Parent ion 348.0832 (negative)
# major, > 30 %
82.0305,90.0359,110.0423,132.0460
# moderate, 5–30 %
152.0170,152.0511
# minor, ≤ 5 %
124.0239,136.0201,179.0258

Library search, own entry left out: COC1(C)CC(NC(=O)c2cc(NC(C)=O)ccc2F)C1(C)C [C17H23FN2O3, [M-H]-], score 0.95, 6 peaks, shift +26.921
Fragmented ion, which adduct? [M-H]-
Candidate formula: C16H16FN3O3S
Precursor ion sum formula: C16H15FN3O3S-
What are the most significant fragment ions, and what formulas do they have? 179.0258 C8H4FN2O2-, 152.0170 C7H6NOS-, 136.0201 C7H3FNO-, 132.0460 C8H6NO-, 110.0423 C6H5FN-
Can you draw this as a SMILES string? Cc1sc(NC(=O)c2cc(NC(C)=O)ccc2F)c(C(N)=O)c1C
Instrument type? Bruker timsTOF Pro 2
CE: 60 eV
CCS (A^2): 184.4
